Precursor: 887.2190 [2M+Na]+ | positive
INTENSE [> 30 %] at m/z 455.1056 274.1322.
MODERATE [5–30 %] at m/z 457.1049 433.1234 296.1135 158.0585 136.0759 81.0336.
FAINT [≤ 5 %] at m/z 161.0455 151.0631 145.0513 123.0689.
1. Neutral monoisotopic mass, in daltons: 432.1155
2. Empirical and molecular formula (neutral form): C21H21FN2O5S
3. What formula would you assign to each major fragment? 136.0759 C8H10NO+; 81.0336 C5H5O+
4. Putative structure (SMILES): COc1ccccc1N(CC(=O)N(C)Cc1ccco1)S(=O)(=O)c1ccc(F)cc1
5. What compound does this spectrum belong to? N-[(furan-2-yl)methyl]-2-[N-(2-methoxyphenyl)-4-fluorobenzenesulfonamido]-N-methylacetamide
6. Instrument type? Bruker timsTOF Pro 2
7. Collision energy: stepped 20/40/60 eV
8. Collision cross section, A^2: 285.1
